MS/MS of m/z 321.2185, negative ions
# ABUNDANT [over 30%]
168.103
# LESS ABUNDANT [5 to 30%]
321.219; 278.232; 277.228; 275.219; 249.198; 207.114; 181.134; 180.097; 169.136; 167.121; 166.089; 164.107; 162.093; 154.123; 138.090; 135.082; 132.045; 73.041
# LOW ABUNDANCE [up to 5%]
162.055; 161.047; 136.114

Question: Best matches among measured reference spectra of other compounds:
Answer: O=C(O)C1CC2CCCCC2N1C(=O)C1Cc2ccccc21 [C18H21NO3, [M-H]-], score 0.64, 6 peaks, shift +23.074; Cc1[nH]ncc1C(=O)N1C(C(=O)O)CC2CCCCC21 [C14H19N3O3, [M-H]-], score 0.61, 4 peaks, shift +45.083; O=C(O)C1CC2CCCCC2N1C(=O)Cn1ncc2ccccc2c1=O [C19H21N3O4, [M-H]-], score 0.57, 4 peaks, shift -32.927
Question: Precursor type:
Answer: [M-H]-
Question: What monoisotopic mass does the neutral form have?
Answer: 322.2256
Question: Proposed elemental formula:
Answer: C18H30N2O3
Question: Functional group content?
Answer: carboxylic acid, amide, tertiary amine, pyrrolidine
Question: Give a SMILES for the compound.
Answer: OC(=O)C1CC2CCCCC2N1CC(=O)NC1CCCCCC1
Question: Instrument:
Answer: Bruker timsTOF Pro 2
Question: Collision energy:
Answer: 60 eV
Question: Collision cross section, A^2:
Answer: 181.2
